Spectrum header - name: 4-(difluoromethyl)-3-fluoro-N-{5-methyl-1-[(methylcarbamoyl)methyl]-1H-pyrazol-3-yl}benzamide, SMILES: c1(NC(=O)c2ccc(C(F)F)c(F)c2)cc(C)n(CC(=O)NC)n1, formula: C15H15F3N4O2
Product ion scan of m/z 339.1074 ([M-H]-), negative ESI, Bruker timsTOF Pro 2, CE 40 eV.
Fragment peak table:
213.0287 (100)
145.0270 (45) <C7H4F3->
122.0357 (32) <C5H4N3O->
193.0222 (32)
268.0717 (28) <C12H9F3N3O->
125.0206 (24) <C7H3F2->
266.0559 (16) <C12H7F3N3O->
170.0226 (14) <C8H3F3N->
280.0706 (11) <C13H9F3N3O->
81.0464 (10)
267.0624 (9)
136.0509 (7) <C6H6N3O->
Collision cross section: 180.3
